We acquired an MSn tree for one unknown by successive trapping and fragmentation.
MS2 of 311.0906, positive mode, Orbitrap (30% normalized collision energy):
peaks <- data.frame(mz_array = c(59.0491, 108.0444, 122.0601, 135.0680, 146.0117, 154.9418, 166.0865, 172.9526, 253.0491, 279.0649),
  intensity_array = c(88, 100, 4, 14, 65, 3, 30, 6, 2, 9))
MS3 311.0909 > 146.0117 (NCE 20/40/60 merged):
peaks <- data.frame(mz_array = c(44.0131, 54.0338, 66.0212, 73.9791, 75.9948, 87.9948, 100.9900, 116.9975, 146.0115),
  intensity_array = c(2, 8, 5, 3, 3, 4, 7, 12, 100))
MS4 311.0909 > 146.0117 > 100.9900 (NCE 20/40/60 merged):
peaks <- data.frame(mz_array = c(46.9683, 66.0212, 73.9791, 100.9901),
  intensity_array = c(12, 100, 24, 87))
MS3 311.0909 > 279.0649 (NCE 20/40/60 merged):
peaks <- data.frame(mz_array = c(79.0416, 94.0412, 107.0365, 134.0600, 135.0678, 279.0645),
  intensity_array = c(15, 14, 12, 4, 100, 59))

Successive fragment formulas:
C13H16ClN4O3+ -(C9H11NO2)-> C4H5ClN3O+ -(CH3NO)-> C3H2ClN2+
C13H16ClN4O3+ -(CH4O)-> C12H12ClN4O2+
ADDUCT: [M+H]+
FORMULA: C13H15ClN4O3
SMILES: COCCOc1ccc(CNc2cn[nH]c(=O)c2Cl)cn1
